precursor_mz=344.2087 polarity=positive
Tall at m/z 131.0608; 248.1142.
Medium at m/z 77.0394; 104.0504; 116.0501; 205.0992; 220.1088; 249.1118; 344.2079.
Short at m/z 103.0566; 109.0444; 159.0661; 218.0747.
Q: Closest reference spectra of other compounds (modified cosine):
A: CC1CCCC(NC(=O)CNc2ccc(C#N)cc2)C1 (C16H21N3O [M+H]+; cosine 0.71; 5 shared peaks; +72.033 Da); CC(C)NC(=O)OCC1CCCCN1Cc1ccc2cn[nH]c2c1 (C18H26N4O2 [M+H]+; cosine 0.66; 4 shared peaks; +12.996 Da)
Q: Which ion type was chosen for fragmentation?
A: [M+H]+
Q: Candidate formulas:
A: C18H25N5O2 (+1.7 ppm), C11H30FN7S2 (+7.6 ppm), C15H29N5O2S (-8.1 ppm), C12H30ClN5O4 (+8.1 ppm), C23H25N3 (-10.0 ppm); 29 CHNOPSFCl formulas within 10 ppm
Q: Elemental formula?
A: C18H25N5O2
Q: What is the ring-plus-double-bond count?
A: 9
Q: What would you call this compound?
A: 2-(cycloheptyloxy)-N-{[4-(1H-1,2,3,4-tetrazol-5-yl)phenyl]methyl}propanamide
Q: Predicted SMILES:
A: CC(OC1CCCCCC1)C(=O)NCc1ccc(-c2nnn[nH]2)cc1
Q: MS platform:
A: Bruker timsTOF Pro 2
Q: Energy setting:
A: 20/40/60 eV combined
Q: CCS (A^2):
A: 190.2
